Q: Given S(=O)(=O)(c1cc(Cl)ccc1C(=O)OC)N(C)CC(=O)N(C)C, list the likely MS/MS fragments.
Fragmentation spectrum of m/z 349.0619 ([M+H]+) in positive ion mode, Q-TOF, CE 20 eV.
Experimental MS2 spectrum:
86.061: 2 <C4H8NO+>
232.968: 83 <C8H6ClO4S+>
245.999: 81 <C9H9ClNO3S+>
317.036: 100 <C12H14ClN2O4S+>
349.063: 10 <C13H18ClN2O5S+>
